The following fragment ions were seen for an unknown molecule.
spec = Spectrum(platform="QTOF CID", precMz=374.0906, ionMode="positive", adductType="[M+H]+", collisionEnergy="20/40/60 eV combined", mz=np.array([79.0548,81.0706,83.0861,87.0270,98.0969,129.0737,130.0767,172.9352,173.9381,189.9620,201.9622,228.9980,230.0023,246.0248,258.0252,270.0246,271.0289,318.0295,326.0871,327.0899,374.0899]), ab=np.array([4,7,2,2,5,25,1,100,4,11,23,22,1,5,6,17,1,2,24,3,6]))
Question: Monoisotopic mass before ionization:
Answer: 373.0823
Question: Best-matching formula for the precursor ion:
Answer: C15H25BrN3OS+
Question: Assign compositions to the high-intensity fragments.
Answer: 326.0871 C14H21BrN3O+; 228.9980 C8H10BrN2O+; 201.9622 C5H5BrN3O+; 172.9352 C4H2BrN2O+; 129.0737 C7H13S+
Question: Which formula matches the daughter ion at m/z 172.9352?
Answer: C4H2BrN2O+
Question: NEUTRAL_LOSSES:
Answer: CH4S (methanethiol) to 326.0871
Question: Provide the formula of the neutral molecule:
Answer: C15H24BrN3OS
Question: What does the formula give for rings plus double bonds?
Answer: 5
Question: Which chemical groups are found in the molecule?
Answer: amide, thioether, pyrazole, aryl bromide
Question: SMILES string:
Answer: n1(C(C)(C)C)cc(Br)c(C(=O)NCCC2(CSC)CC2)n1
Question: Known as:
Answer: 4-bromo-1-tert-butyl-N-(2-{1-[(methylsulfanyl)methyl]cyclopropyl}ethyl)-1H-pyrazole-3-carboxamide
